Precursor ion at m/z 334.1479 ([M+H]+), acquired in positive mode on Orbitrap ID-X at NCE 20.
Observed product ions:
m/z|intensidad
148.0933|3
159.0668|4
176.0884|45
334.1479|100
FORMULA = C16H17F2N5O
SMILES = FC(F)CN1CCC(c2nc(-c3ccn4cncc4c3)no2)CC1
NAME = 1-(2,2-difluoroethyl)-4-(3-{imidazo[1,5-a]pyridin-7-yl}-1,2,4-oxadiazol-5-yl)piperidine
